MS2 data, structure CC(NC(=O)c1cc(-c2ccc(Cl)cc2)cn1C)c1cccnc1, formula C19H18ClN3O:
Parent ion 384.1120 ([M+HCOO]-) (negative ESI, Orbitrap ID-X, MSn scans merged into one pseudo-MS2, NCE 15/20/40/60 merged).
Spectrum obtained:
 m/z (Th)        RA
-------------------
 338.1065       100
 190.0428        47
 147.0563        31
  44.9977        31
 119.0615         7
  40.0191         5
